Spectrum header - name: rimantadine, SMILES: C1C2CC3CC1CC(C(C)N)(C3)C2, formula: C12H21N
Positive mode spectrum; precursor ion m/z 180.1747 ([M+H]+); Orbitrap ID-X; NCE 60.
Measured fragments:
81.0695:100[C6H9+] 79.0539:89[C6H7+] 93.0695:82[C7H9+] 107.0852:56[C8H11+] 67.0539:45[C5H7+] 95.0852:36[C7H11+] 121.1009:31[C9H13+] 91.0539:28 163.1480:26[C12H19+] 55.0539:25[C4H7+] 135.1166:22[C10H15+]
